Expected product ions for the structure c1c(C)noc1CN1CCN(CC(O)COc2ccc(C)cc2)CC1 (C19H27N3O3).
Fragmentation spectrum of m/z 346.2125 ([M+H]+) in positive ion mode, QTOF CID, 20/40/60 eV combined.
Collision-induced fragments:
strong (>30%): 346.213 [C19H28N3O3+]
medium (5-30%): 263.176 [C15H23N2O2+] 99.092 [C5H11N2+] 98.084 [C5H10N2+] 97.076 [C5H9N2+] 96.045 [C5H6NO+] 70.065 [C4H8N+]
weak (<5%): 238.155 [C12H20N3O2+] 194.130 [C10H16N3O+] 151.088 [C8H11N2O+] 125.108 [C7H13N2+] 113.108 [C6H13N2+] 111.092 [C6H11N2+] 91.054 [C7H7+] 68.050 [C4H6N+]
CCS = 184.6
